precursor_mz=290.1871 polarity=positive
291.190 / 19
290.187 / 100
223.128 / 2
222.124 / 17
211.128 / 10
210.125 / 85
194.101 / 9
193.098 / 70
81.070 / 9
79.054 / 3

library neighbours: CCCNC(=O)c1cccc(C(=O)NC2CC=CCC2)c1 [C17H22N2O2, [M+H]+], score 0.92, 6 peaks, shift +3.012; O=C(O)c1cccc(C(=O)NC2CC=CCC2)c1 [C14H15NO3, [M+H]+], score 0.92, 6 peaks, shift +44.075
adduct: [M+H]+
formula: C16H23N3O2
name: 1-{1-azaspiro[3.3]heptan-1-yl}-3-(5-cyclopentyl-1,3,4-oxadiazol-2-yl)propan-1-one
smiles: O=C(CCc1nnc(C2CCCC2)o1)N1CCC12CCC2
instrument: Bruker timsTOF Pro 2
collision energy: 20 eV
ccs: 176.7
